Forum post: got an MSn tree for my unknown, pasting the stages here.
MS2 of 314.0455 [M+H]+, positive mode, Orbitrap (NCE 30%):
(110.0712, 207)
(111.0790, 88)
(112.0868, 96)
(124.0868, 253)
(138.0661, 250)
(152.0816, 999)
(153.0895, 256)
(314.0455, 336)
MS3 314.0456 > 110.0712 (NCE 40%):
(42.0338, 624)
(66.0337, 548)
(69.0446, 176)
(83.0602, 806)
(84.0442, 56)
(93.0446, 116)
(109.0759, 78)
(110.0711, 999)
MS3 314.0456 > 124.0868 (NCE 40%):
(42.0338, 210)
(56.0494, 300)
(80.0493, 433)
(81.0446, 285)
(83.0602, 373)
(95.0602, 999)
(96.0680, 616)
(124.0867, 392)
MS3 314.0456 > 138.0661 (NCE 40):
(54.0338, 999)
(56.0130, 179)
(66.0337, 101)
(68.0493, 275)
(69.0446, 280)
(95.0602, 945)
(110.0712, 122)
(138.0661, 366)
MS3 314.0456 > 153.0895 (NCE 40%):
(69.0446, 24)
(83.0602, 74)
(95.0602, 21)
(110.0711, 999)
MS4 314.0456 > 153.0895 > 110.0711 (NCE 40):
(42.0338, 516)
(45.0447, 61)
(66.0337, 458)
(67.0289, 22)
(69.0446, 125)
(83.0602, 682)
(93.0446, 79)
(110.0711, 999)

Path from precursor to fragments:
C13H14Cl2N3O2+ -(C8H6Cl2O2)-> C5H8N3+
C13H14Cl2N3O2+ -(C7H4Cl2O2)-> C6H10N3+
C13H14Cl2N3O2+ -(C7H6Cl2O)-> C6H8N3O+
C13H14Cl2N3O2+ -(C6H3Cl2O)-> C7H11N3O+ -(C2H3O)-> C5H8N3+
Identify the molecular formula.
C13H13Cl2N3O2
Predicted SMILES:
Cc1cc(NC(=O)COc2ccc(Cl)cc2Cl)n(C)n1
